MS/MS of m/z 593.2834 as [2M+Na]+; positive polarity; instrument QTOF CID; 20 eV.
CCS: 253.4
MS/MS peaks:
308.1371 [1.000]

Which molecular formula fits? C16H19N3O2
